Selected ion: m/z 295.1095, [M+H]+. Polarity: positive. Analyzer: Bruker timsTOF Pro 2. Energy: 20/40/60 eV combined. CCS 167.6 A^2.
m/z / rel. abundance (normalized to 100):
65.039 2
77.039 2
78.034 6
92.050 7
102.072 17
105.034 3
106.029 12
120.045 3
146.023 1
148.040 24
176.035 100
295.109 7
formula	C14H15FN2O4
smiles	OCC1CC(F)CN1C(=O)c1ccc2c(c1)NC(=O)CO2
